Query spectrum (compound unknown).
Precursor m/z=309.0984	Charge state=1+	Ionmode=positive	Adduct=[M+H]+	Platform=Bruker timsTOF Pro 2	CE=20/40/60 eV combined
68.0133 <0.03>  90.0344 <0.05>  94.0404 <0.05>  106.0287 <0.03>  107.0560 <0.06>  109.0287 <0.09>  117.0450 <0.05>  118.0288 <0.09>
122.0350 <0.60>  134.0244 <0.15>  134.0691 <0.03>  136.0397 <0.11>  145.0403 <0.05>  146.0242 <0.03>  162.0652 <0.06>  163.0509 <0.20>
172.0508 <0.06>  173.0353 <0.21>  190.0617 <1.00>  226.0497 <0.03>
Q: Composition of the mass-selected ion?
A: C16H13N4O3+
Q: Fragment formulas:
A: 190.0617 C9H8N3O2+; 173.0353 C9H5N2O2+; 109.0287 C6H5O2+
Q: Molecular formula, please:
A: C16H12N4O3
Q: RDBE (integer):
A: 13
Q: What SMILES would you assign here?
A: C(=O)(Nc1cn[nH]c1)c1occc1COc1cccc(C#N)c1
